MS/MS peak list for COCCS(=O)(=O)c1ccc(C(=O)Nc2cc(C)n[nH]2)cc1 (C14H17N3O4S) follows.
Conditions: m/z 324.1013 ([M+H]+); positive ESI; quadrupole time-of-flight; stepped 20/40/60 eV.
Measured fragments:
76.0305:44 77.0386:115 104.0259:102 105.0336:171 115.0419:44 121.0288:123 171.0792:54 183.0799:722 199.0745:53 200.0820:128 201.0899:120 227.0374:58 248.0493:100 274.0645:81 306.0915:497 324.1017:999
CCS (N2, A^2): 183.7
